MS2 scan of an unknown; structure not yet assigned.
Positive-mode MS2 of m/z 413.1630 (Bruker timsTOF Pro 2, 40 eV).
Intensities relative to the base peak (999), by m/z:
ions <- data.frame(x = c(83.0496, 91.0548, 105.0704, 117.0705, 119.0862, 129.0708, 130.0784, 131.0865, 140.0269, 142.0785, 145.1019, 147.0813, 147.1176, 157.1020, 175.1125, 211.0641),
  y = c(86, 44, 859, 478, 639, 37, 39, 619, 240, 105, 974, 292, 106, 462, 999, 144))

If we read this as [M+H]+, the neutral should be 413.1630 - 1.0073 = 412.1557 Da.
Accurate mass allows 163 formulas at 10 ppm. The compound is C23H25ClN2O3 (+0.9 ppm, 12 rings plus double bonds).
The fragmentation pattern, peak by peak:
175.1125 C12H15O+, loss of C11H11ClN2O2
157.1020 C12H13+, loss of C11H13ClN2O3
145.1019 C11H13+, loss of C12H13ClN2O3
131.0865 C10H11+, loss of C13H15ClN2O3
119.0862 C9H11+, loss of C14H15ClN2O3
117.0705 C9H9+, loss of C14H17ClN2O3
105.0704 C8H9+, loss of C15H17ClN2O3
Cleaved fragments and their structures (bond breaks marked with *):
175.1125 *C1(c2ccc(C)cc2)CCOCC1
Pretty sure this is N-[1-(3-chlorophenyl)-2-oxopyrrolidin-3-yl]-4-(4-methylphenyl)oxane-4-carboxamide, C23H25ClN2O3, SMILES Cc1ccc(C2(C(=O)NC3CCN(c4cccc(Cl)c4)C3=O)CCOCC2)cc1.
This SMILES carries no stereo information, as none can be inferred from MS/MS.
